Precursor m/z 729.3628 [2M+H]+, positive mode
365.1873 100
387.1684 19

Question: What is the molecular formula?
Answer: C22H24N2O3
Question: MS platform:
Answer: Bruker timsTOF Pro 2
Question: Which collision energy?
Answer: 20 eV
Question: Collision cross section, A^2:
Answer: 251.4
